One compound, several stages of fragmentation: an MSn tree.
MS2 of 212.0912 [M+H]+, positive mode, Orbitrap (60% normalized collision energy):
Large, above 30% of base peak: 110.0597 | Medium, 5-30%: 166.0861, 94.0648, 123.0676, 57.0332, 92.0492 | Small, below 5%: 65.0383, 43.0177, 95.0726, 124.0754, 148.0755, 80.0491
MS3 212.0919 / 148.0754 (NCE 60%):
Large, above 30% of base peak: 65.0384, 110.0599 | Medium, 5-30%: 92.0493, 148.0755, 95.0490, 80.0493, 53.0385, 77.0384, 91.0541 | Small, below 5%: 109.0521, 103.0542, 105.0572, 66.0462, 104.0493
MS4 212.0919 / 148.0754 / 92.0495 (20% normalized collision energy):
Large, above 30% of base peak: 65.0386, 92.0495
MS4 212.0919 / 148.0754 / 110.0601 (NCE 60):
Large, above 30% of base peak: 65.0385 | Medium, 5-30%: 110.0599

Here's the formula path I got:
C10H14NO4+, minus CH4O3 gives C9H10NO+, minus C3H4O gives C6H6N+
C10H14NO4+, minus CH4O3 gives C9H10NO+, minus C3H2 gives C6H8NO+
Question: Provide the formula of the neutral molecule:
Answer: C10H13NO4
Question: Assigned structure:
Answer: Cc1cccc(=O)n1CC(C)(O)C(=O)O
